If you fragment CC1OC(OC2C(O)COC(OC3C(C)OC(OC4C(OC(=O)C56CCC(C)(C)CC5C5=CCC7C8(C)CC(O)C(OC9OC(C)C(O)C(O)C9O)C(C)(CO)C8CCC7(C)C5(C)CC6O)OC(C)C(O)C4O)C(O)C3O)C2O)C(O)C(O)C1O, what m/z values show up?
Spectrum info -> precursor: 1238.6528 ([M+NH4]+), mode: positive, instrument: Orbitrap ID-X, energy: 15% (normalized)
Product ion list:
293.123 100 C12H21O8+
487.342 38
257.102 28 C12H17O6+
651.410 28 C36H59O10+
111.044 26 C6H7O2+
239.091 25 C12H15O5+
279.108 21 C11H19O8+
469.333 20
